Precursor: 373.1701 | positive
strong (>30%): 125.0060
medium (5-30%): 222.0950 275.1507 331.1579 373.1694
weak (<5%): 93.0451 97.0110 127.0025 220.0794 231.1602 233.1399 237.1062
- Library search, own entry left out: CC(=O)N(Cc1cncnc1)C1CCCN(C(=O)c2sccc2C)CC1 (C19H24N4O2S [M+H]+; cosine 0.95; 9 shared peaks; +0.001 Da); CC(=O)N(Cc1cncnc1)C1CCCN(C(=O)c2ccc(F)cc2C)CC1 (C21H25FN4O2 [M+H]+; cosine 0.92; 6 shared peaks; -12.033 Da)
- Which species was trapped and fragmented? [M+H]+
- Which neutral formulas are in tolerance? C16H31ClFO4P (-1.2 ppm), C13H23F3N4O5 (+2.1 ppm), C19H24N4O2S (+2.2 ppm), C16H30F2O3S2 (+6.4 ppm); 83 CHNOPSFCl formulas within 10 ppm
- What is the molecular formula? C19H24N4O2S
- MS2 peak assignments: 331.1579 C17H23N4OS+; 275.1507 C14H19N4O2+; 231.1602 C13H19N4+; 222.0950 C12H16NOS+; 125.0060 C6H5OS+; 97.0110 C5H5S+
- Double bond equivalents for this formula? 10
- Detected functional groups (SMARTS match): amide, thiophene, pyrimidine
- Structure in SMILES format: CC(=O)N(Cc1cncnc1)C1CCCN(C(=O)c2ccc(C)s2)CC1
- Instrument: Bruker timsTOF Pro 2
- CE: stepped 20/40/60 eV
- Collision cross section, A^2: 188.4
